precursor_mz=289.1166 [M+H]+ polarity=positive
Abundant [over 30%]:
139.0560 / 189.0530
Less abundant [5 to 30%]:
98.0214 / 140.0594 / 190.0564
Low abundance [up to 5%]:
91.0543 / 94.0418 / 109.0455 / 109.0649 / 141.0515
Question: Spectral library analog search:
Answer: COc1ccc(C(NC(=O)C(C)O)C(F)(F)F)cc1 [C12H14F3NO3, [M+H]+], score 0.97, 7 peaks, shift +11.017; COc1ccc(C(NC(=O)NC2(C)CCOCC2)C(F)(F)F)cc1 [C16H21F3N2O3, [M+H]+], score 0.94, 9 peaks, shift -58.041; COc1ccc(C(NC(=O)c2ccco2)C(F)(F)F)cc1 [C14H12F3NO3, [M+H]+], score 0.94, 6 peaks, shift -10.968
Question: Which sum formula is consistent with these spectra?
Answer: C13H15F3N2O2
Question: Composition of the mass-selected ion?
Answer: C13H16F3N2O2+
Question: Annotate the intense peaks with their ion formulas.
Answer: 189.0530 C9H8F3O+; 98.0214 C2H3F3N+
Question: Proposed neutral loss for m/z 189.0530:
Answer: C4H8N2O
Question: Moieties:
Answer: methoxy; urea; benzene ring; trifluoromethyl
Question: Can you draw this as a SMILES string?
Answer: FC(F)(F)C(NC(=O)NCC=C)c1ccc(OC)cc1
Question: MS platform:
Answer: Bruker timsTOF Pro 2
Question: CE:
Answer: 40 eV
Question: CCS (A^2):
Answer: 158.3
